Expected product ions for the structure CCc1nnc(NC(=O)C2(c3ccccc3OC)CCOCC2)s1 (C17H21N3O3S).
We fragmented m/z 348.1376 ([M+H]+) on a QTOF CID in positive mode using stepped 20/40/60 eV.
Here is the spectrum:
348.138   100
191.107   78
173.097   74
158.073   64
131.049   56
161.097   42
147.081   33
91.055   26
115.055   19
121.065   18
145.102   17
130.044   17
128.062   15
143.086   15
141.070   12
105.070   12
135.081   9
129.070   9
145.065   8
146.073   7
CCS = 181.8
